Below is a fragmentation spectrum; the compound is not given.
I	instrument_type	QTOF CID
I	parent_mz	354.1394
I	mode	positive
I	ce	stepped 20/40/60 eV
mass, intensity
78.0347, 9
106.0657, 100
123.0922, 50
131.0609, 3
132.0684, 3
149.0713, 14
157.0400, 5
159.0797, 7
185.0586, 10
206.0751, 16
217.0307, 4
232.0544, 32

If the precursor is [M+H]+, then M = 354.1394 - 1.0073 = 353.1321 Da.
Of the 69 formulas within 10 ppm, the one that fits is C18H19N5OS (+3.1 ppm, RDBE 12).
Working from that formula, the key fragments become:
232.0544 C11H10N3OS+, loss of C7H10N2
206.0751 C10H12N3S+, loss of C8H8N2O
149.0713 C8H9N2O+, loss of C10H11N3S
123.0922 C7H11N2+, loss of C11H9N3OS
106.0657 C7H8N+, loss of C11H12N4OS
Answer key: 3-[4-(methylsulfanyl)-1-phenyl-1H-pyrazol-5-yl]-1-[1-(pyridin-2-yl)ethyl]urea (C18H19N5OS); SMILES CSc1cnn(-c2ccccc2)c1NC(=O)NC(C)c1ccccn1
